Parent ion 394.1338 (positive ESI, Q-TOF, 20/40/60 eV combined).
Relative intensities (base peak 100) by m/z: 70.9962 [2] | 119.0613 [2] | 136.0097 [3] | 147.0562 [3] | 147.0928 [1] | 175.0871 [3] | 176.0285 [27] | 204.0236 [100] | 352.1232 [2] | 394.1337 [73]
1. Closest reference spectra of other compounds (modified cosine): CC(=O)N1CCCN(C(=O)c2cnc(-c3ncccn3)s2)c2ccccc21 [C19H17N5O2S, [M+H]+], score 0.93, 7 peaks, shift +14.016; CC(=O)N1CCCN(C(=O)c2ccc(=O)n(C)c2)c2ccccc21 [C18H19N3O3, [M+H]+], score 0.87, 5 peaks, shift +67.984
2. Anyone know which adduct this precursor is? [M+H]+
3. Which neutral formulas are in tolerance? C13H24F4N3O2PS (+0.6 ppm), C20H19N5O2S (+1.5 ppm), C12H18ClF2N9O2 (+6.4 ppm); 136 CHNOPSFCl formulas within 10 ppm
4. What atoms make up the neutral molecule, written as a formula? C20H19N5O2S
5. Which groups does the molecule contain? amide, benzene ring, thiazole, pyrimidine
6. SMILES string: CC(=O)N1CCCN(C(=O)c2sc(-c3ncccn3)nc2C)c2ccccc21
